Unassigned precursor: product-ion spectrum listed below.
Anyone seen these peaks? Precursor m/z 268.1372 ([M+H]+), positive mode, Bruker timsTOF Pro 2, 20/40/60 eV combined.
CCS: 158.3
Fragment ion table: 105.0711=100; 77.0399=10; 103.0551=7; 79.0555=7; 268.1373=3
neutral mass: 267.1293
fragments: 105.0711 C8H9+; 103.0551 C8H7+; 79.0555 C6H7+; 77.0399 C6H5+
formula: C14H21NO2S
groups: tertiary amine, benzene ring
smiles: CCN(Cc1ccccc1C)C1CCS(=O)(=O)C1
